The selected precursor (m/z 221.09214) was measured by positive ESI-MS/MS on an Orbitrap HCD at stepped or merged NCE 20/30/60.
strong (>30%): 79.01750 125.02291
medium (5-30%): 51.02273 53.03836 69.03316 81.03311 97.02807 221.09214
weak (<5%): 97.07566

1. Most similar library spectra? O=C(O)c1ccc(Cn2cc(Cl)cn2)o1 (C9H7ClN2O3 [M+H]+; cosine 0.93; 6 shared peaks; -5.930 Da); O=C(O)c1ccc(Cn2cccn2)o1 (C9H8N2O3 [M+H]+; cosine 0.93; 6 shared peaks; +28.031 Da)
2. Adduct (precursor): [M+H]+
3. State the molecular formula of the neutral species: C11H12N2O3
4. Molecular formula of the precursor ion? C11H13N2O3+
5. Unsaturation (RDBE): 7
6. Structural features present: carboxylic acid; furan; pyrazole
7. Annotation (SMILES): c1cc(Cn2nc(C)cc2C)oc1C(=O)O
